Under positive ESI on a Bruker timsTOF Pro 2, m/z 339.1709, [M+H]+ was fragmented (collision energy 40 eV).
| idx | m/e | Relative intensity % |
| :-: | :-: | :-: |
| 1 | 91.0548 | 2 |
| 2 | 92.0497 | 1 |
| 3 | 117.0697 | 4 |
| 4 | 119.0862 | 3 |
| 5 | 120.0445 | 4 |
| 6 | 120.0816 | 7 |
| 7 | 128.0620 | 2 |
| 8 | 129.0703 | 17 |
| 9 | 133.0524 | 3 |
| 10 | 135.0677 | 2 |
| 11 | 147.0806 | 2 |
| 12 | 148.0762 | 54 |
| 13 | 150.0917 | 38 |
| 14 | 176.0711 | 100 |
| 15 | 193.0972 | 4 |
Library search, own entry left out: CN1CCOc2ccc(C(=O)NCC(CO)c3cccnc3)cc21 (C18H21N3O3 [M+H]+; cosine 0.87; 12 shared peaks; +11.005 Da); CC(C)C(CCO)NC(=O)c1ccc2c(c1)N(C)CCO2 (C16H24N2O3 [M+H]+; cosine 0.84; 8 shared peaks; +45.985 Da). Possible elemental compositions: C20H22N2O3 (+1.7 ppm), C12H23F5N2O3 (+2.2 ppm), C17H26ClF3O (+3.5 ppm), C18H19FN6 (-5.6 ppm); 44 CHNOPSFCl formulas within 10 ppm. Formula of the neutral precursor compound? C20H22N2O3. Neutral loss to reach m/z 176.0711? C10H13NO. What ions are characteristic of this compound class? 91.0548 = benzyl/tropylium. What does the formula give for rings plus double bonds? 11. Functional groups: amide, alcohol, aniline nitrogen, benzene ring. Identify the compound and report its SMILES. CN1CCOc2ccc(C(=O)NC3c4ccccc4CCC3O)cc21.
